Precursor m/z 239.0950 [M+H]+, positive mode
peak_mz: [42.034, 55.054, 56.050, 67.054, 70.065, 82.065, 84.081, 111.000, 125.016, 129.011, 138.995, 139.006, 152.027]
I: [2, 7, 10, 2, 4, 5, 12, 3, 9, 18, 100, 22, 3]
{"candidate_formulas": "C12H15ClN2O (+1.8 ppm), C8H16FN2O3P (-2.2 ppm), C10H14N4OS (-4.7 ppm); 8 CHNOPSFCl formulas within 5 ppm", "formula": "C12H15ClN2O", "diagnostic_ions": "125.016 = chlorobenzyl; 70.065 = pyrrolinium (proline/pyrrolidine immonium)", "groups": "amide; secondary amine; benzene ring; pyrrolidine; aryl chloride", "smiles": "O=C(NCC1CCNC1)c1cccc(Cl)c1", "instrument": "Orbitrap ID-X", "collision_energy": "60% (normalized)"}
